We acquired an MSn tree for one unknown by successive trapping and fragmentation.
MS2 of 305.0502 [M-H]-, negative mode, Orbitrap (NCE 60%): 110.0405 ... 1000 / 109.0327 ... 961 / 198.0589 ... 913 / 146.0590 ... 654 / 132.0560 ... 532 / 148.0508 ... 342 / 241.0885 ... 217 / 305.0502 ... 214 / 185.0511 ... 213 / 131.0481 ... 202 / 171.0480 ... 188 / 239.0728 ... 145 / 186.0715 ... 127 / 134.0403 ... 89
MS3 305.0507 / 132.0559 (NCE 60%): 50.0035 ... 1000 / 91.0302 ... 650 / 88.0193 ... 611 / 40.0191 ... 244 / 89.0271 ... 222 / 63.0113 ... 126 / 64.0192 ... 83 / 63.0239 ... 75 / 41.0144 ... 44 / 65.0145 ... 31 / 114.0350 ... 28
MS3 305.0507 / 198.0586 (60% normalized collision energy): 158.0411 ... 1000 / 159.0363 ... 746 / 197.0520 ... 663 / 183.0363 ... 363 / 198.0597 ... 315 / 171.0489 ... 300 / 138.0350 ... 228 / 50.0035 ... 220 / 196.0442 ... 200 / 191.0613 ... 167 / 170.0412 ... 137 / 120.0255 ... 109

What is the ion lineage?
C13H10FN4O2S-, minus C6H4FNO2S gives C7H6N3-
Neutral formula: C13H11FN4O2S
Structure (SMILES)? n1nc2ccc(S(=O)(=O)Nc3ccc(F)cc3)cn2c1C
